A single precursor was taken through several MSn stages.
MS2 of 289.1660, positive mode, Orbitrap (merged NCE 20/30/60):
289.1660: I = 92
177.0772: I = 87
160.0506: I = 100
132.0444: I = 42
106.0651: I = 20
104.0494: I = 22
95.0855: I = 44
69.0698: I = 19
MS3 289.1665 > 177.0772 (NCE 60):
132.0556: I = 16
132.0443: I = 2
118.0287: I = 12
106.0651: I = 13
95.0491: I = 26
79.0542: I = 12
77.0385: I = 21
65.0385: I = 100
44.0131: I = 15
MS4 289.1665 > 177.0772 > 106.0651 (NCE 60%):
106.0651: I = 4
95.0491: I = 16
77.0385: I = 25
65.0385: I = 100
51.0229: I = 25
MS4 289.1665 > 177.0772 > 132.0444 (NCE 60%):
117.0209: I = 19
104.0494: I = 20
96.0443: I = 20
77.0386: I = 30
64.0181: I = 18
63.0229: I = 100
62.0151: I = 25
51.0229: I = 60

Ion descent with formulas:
C15H21N4O2+ -(C7H12O)-> C8H9N4O+ -(CHN3O)-> C7H8N+
C15H21N4O2+ -(C7H12O)-> C8H9N4O+ -(H3N3)-> C8H6NO+
1. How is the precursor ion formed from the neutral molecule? [M+H]+
2. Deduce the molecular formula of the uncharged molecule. C15H20N4O2
3. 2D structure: Cn1nnc2cc(C(=O)NC3CCOC(C)(C)C3)ccc21
